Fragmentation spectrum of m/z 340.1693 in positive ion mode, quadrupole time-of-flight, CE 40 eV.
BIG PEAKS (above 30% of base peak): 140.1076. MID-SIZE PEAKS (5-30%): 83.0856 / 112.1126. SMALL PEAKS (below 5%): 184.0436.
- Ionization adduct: [M+H]+
- Suggest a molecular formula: C16H25N3O3S
- SMILES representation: C1CC(C(=O)N(C)Cc2ccccc2S(N)(=O)=O)CC(C)N1C
